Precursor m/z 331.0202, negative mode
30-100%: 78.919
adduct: [M-H]-
neutral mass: 332.0273
formula: C14H13BrN4O
precursor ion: C14H12BrN4O-
name: 5-bromo-2-cyclopropyl-N-(3-methylpyridazin-4-yl)pyridine-3-carboxamide
smiles: Cc1nnccc1NC(=O)c1cc(Br)cnc1C1CC1
instrument: Bruker timsTOF Pro 2
collision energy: 60 eV
ccs: 169.7
